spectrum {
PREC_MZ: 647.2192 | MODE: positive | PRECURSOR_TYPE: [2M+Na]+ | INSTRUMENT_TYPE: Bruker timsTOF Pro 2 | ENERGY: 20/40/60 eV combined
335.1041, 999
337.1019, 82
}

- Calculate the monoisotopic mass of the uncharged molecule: 312.1144
- Give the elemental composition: C14H20N2O4S
